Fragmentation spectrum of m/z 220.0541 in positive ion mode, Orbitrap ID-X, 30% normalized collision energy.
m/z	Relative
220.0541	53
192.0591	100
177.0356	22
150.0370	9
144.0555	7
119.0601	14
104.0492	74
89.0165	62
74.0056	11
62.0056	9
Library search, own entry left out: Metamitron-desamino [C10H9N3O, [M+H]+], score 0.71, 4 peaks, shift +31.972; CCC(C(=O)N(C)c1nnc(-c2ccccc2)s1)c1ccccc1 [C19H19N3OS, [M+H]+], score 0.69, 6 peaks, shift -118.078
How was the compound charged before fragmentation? [M+H]+
Molecule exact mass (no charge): 219.0466
Top-ranked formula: C10H9N3OS
Which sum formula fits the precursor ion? C10H10N3OS+
Note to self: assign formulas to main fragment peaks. 192.0591 C9H10N3S+, 177.0356 C8H7N3S+, 144.0555 C8H6N3+
SMILES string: CSc1nc(=O)c(-c2ccccc2)n[nH]1
